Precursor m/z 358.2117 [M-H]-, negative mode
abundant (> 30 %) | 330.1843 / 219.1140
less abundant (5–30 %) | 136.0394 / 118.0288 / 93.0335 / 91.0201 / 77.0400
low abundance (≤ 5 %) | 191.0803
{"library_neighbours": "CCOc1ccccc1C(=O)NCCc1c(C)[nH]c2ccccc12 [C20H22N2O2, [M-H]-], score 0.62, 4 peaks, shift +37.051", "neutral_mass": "359.2209", "formula": "C20H29N3O3", "fragments": "219.1140 C12H15N2O2-, 136.0394 C7H6NO2-, 93.0335 C6H5O-", "rdbe": "8", "smiles": "CCOc1ccccc1C(=O)NCC1(NC(=O)C2CCN(C)C2)CCC1", "instrument": "Bruker timsTOF Pro 2", "collision_energy": "40 eV", "ccs": "190.7"}
